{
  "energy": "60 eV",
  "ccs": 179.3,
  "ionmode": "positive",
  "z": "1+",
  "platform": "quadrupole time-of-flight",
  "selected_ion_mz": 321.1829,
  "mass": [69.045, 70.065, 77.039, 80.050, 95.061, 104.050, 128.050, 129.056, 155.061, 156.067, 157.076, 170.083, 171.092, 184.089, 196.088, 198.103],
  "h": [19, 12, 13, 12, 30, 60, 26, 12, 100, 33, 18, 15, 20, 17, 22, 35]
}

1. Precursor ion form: [M+H]+
2. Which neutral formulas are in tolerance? C16H29ClO4 (+0.6 ppm), C20H23F3 (+1.4 ppm), C18H20N6 (+2.1 ppm), C22H24O2 (-6.3 ppm), C16H30Cl2N2 (-9.3 ppm); 28 CHNOPSFCl formulas within 10 ppm
3. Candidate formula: C18H20N6
4. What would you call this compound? 2-phenyl-4-[3-(propan-2-yl)-5H,6H,7H,8H-[1,2,4]triazolo[4,3-a]pyrazin-7-yl]pyrimidine
5. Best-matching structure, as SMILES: c1cccc(-c2nccc(N3CCn4c(nnc4C(C)C)C3)n2)c1
